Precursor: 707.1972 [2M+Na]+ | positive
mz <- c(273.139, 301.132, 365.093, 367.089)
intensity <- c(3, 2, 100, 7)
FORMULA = C18H18N2O3S
PRECURSOR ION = C36H36N4NaO6S2+
INSTRUMENT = Bruker timsTOF Pro 2
COLLISION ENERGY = 40 eV
CCS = 249.4
